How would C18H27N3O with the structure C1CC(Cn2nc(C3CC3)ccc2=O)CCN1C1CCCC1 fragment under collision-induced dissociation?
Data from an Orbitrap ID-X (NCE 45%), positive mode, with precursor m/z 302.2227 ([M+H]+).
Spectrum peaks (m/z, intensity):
strong (>30%): 98.0961 166.1590
medium (5-30%): 137.0708 217.1338 302.2238
weak (<5%): 69.0696 91.0539 149.0707
